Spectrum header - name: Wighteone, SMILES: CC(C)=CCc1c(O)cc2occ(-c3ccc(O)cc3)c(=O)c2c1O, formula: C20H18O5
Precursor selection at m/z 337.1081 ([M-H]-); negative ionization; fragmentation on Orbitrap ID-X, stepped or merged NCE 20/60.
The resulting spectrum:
mz | RA [%]
253.0497 | 8.1
254.0575 | 4.8
281.0446 | 11.9
282.0525 | 7.3
293.0445 | 14.1
337.1081 | 100.0
